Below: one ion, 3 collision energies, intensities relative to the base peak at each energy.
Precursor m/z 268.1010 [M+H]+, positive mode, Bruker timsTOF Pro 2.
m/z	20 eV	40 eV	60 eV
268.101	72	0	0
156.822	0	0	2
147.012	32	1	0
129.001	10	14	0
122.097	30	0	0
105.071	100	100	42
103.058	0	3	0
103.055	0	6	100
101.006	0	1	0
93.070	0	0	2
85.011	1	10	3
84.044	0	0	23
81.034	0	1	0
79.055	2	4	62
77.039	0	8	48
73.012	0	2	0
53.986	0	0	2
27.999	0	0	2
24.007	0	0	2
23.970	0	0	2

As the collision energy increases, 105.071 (C8H9+) gives way to 103.055 (C8H7+) as the dominant ion.
Question: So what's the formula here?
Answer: C13H17NO3S
Question: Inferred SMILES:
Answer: O=C(NCCc1ccccc1)C1CCS(=O)(=O)C1
